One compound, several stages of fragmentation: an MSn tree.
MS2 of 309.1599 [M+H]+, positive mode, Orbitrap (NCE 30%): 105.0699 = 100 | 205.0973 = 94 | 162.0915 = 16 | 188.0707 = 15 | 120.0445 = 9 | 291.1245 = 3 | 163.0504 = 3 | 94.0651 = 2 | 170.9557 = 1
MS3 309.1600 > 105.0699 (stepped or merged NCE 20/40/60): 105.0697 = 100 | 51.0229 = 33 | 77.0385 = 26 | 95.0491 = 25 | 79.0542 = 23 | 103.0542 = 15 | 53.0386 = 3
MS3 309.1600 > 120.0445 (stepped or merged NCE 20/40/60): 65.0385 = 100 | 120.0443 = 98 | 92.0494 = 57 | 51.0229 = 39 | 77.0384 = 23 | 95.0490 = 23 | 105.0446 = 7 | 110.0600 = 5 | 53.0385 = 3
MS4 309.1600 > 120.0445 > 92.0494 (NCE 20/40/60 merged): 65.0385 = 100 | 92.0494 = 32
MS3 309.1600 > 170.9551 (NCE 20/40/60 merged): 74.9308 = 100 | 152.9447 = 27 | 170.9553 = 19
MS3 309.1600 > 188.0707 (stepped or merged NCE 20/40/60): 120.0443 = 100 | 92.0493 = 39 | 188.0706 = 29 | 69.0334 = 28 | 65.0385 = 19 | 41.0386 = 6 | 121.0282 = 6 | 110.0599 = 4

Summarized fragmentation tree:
C19H21N2O2+ -(C11H12N2O2)-> C8H9+
C19H21N2O2+ -(C12H15NO)-> C7H6NO+ -(CO)-> C6H6N+
C19H21N2O2+ -(C8H11N)-> C11H10NO2+
Question: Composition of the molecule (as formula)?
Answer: C19H20N2O2
Question: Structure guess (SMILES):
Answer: CC(NC(=O)c1ccc(NC(=O)C2CC2)cc1)c1ccccc1
Question: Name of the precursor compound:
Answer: 4-[(cyclopropylcarbonyl)amino]-N-(1-phenylethyl)benzamide
